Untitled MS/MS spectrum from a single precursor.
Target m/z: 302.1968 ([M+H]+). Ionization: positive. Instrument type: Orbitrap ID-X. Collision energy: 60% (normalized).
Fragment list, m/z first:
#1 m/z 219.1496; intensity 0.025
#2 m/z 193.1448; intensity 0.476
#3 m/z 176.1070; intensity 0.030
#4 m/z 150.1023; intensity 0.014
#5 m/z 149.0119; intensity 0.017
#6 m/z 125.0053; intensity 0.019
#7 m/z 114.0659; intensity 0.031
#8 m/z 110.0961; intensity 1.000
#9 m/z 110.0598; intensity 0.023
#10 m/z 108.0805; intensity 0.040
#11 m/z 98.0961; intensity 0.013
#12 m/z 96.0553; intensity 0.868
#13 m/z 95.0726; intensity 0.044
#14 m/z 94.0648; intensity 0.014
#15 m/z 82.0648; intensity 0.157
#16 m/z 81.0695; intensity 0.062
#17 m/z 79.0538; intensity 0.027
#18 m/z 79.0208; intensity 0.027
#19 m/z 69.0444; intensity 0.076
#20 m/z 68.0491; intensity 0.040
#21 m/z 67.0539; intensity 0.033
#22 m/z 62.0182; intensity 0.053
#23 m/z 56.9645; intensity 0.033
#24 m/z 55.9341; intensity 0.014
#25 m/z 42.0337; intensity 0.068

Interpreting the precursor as [M+H]+ gives M = 302.1968 - 1.0073, i.e. 301.1895 Da.
The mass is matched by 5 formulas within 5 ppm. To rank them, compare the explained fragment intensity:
C16H23N5O -2.4 ppm, 95%
C15H27NO5 +2.0 ppm, 62%
C16H31NS2 -0.9 ppm, 48%
The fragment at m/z 96.0553 argues against C15H27NO5, since only C16H23N5O gives a fit, namely C4H6N3+.
best_formula=C16H23N5O ppm_error=-2.4 rdbe=8
What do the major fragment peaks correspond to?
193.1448 C10H17N4+, loss of C6H7NO
110.0961 C7H12N+, loss of C9H12N4O
96.0553 C4H6N3+, loss of C12H18N2O
95.0726 C6H9N+, loss of C10H15N4O
82.0648 C5H8N+, loss of C11H16N4O
81.0695 C6H9+, loss of C10H15N5O
42.0337 C2H4N+, loss of C14H20N4O
Matched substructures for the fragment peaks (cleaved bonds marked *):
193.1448 *CC1CCN(Cc2nncn2C)CC1
110.0961 *CC1CCN(C*)CC1
96.0553 *Cc1nncn1C
82.0648 *C1CCN(*)CC1
This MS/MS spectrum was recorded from c1ccc(C)c(OCC2CCN(Cc3nncn3C)CC2)n1, which has the formula C16H23N5O.
